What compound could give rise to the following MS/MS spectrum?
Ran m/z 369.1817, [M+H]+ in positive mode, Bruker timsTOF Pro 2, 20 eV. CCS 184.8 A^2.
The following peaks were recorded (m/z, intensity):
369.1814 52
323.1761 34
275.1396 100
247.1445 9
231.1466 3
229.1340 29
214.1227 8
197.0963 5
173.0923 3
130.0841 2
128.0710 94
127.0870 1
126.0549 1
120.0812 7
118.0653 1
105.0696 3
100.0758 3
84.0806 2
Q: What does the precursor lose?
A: CH2O2 (formic acid (or H2O + CO)) to 323.1761
Q: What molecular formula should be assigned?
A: C21H24N2O4
Q: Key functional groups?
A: carboxylic acid, amide, tertiary amine, benzene ring, pyrrolidine
Q: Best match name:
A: (2R)-1-[({[2-(phenoxymethyl)phenyl]methyl}carbamoyl)methyl]pyrrolidine-2-carboxylic acid
Q: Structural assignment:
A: C1CC(C(=O)O)N(CC(=O)NCc2ccccc2COc2ccccc2)C1
